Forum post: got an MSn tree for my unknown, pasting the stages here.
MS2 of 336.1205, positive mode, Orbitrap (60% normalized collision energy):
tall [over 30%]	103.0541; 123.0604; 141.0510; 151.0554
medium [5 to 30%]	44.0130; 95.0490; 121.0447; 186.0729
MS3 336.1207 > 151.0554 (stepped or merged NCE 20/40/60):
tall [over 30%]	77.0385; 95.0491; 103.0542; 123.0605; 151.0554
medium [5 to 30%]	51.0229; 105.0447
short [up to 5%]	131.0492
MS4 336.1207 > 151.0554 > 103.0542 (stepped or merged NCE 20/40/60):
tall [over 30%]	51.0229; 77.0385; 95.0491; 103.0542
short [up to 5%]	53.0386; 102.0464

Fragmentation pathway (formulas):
C18H17F3NO2+ -(C9H9F2NO)-> C9H8FO+ -(CHFO)-> C8H7+
Precursor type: [M+H]+. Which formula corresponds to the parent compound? C18H16F3NO2. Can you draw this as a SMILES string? CC(C(=O)NC1CCOc2c(F)cccc21)c1c(F)cccc1F.
